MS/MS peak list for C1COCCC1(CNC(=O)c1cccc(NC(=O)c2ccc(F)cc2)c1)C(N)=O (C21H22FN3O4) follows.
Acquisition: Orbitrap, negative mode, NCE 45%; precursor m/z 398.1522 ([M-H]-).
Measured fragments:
269.073|100[C15H10FN2O2-] 128.071|26[C6H10NO2-] 173.035|15[C9H5N2O2-] 41.998|14[CNO-] 110.061|11[C6H8NO-] 267.057|7 98.061|4[C5H8NO-] 126.056|4[C6H8NO2-] 380.143|4[C21H19FN3O3-] 398.156|3 214.067|3[C13H9FNO-] 257.073|3 80.050|3[C5H6N-] 353.131|3[C20H18FN2O3-]
